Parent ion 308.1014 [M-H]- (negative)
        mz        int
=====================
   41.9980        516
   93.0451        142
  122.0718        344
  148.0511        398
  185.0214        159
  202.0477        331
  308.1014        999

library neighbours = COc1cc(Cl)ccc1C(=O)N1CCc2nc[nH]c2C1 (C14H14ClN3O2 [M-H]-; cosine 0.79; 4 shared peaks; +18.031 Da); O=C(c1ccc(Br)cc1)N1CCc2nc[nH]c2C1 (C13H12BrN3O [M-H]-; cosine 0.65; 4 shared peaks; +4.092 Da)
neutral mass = 309.1089
candidate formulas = C13H11N9O (+0.1 ppm), C15H14F3N3O (-0.7 ppm), C12H24ClN3S2 (-4.3 ppm), C12H15N5O5 (+4.4 ppm); 19 CHNOPSFCl formulas within 5 ppm
formula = C15H14F3N3O
precursor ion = C15H13F3N3O-
diagnostic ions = 41.9980 = cyanate
groups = amide; benzene ring; imidazole; trifluoromethyl
name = 1-{1H,4H,5H,6H,7H-IMIDAZO[4,5-C]PYRIDIN-5-YL}-2-[3-(TRIFLUOROMETHYL)PHENYL]ETHAN-1-ONE
smiles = O=C(Cc1cccc(C(F)(F)F)c1)N1CCc2nc[nH]c2C1
instrument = Orbitrap ID-X
collision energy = 20% (normalized)
